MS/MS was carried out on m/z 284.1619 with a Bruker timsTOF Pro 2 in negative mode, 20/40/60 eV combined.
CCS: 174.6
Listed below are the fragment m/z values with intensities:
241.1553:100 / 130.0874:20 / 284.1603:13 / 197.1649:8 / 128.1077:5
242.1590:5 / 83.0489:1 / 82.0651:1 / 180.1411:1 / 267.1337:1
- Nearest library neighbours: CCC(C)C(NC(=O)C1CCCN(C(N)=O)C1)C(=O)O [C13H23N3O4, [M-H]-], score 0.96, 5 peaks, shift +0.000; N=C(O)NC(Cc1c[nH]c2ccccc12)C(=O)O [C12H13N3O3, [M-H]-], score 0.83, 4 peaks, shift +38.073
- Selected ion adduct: [M-H]-
- Neutral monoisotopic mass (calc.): 285.1689
- Elemental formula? C13H23N3O4
- What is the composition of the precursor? C13H22N3O4-
- Major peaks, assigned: 241.1553 C12H21N2O3-, 197.1649 C11H21N2O-, 130.0874 C6H12NO2-, 128.1077 C7H14NO-
- Neutral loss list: CHNO (isocyanic acid) to 241.1553
- Inferred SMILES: CC(C)CC(NC(=O)C1CCCN(C(N)=O)C1)C(=O)O
